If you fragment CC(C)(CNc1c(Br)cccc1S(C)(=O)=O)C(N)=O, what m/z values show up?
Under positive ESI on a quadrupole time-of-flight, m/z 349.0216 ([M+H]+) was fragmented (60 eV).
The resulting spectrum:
m/z, Rel. Int.
77.0392, 14
90.0342, 29
91.0548, 6
104.0497, 100
118.0647, 5
130.0658, 8
131.0728, 10
134.0059, 4
135.0140, 18
135.9973, 3
140.0169, 3
144.0827, 4
169.9608, 40
170.9683, 3
181.9611, 68
182.9670, 54
183.9772, 6
185.9547, 3
226.9402, 5
261.9555, 8
Collision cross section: 163.3
